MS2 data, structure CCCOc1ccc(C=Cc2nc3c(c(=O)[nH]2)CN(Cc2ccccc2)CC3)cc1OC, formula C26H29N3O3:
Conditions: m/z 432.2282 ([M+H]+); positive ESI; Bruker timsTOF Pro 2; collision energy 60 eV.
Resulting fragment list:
# m/z,int
91.0544,100
144.0446,9
227.0823,11
228.0896,10
255.0771,14
256.0829,10
269.0919,9
271.1080,25
Ion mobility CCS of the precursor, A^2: 228.4
